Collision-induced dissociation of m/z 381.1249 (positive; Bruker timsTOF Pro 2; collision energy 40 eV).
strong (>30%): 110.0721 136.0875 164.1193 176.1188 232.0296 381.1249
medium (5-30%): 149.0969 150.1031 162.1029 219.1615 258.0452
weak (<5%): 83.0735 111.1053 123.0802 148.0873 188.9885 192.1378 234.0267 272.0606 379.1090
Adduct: [M+H]+
Formula: C18H22Cl2N4O
Precursor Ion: C18H23Cl2N4O+
Fragments: 258.0452 C12H14Cl2NO+, 232.0296 C10H12Cl2NO+, 219.1615 C12H19N4+, 176.1188 C10H14N3+, 162.1029 C9H12N3+, 150.1031 C8H12N3+, 136.0875 C7H10N3+, 110.0721 C5H8N3+
Smiles: Clc1ccc(OCCN2CCCC(c3nnc4n3CCC4)C2)c(Cl)c1
